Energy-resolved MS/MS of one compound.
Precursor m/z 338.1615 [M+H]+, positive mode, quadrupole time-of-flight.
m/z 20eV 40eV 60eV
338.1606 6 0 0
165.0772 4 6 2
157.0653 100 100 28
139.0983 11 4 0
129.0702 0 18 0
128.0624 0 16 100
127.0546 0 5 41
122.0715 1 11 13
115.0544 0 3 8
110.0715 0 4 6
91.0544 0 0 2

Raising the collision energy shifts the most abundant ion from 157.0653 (C11H9O+) to 128.0624 (C10H8+).
What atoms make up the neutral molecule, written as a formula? C18H19N5O2
Elucidated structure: O=C(NCc1nnc2n1CCC2)NC(c1ccccc1)c1ccco1
Title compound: 1-[(furan-2-yl)(phenyl)methyl]-3-({5H,6H,7H-pyrrolo[2,1-c][1,2,4]triazol-3-yl}methyl)urea
